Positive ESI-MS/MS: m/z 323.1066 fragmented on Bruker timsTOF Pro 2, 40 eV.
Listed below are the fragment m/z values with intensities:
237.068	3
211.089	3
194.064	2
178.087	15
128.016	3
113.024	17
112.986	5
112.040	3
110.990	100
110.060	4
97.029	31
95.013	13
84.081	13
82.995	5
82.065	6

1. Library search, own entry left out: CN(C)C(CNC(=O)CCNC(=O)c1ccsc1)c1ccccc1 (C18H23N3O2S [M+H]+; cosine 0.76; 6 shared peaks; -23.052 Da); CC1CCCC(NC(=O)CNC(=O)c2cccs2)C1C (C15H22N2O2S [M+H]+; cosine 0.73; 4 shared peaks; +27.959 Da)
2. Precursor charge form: [M+H]+
3. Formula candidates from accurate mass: C10H21F3N2O2S2 (-1.0 ppm), C15H18N2O4S (+1.8 ppm), C16H14N6S (-2.3 ppm), C11H20ClN4O3P (+9.8 ppm); 68 CHNOPSFCl formulas within 10 ppm
4. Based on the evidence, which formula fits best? C15H18N2O4S
5. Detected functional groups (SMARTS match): carboxylic acid, amide, piperidine, thiophene
6. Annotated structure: O=C(NC1CCN(C(=O)C2(C(=O)O)CC2)CC1)c1ccsc1
